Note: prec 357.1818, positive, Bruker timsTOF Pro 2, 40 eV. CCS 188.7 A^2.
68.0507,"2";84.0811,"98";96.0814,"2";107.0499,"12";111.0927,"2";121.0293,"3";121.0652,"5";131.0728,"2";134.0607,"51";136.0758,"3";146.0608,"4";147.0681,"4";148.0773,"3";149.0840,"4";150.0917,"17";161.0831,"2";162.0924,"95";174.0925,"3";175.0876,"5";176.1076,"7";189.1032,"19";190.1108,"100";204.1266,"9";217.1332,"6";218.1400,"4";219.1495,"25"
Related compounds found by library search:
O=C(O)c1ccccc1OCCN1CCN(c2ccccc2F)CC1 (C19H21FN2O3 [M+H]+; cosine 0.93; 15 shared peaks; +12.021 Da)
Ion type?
[M+H]+
Formula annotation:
C20H24N2O4
Fragment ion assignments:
190.1108 C11H14N2O+, 162.0924 C10H12NO+, 84.0811 C5H10N+
What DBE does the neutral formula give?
10
Identify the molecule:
2-{2-[4-(3-methoxyphenyl)piperazin-1-yl]ethoxy}benzoic acid
Compound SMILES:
COc1cccc(N2CCN(CCOc3ccccc3C(=O)O)CC2)c1
